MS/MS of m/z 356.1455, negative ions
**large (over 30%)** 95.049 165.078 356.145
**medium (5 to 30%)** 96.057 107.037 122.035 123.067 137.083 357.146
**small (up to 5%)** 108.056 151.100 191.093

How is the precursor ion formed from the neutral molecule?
[M-H]-
Candidate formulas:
C18H28ClNO2S (-0.4 ppm), C14H18F3N7O (+0.8 ppm), C15H29ClFNO3S (-3.6 ppm), C15H32ClNO2S2 (-9.9 ppm); 65 CHNOPSFCl formulas within 10 ppm
Write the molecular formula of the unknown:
C14H18F3N7O
Give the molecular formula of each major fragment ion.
165.078 C7H9N4O-, 137.083 C6H9N4-, 123.067 C5H7N4-, 122.035 C5H4N3O-, 108.056 C5H6N3-, 107.037 C4H3N4-, 96.057 C4H6N3-
RDBE:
8
Annotated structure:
Cc1cc(NC(=O)C2Cn3c(C)nnc3CN2C)nn1CC(F)(F)F
MS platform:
Bruker timsTOF Pro 2
Collision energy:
stepped 20/40/60 eV
CCS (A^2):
187.0
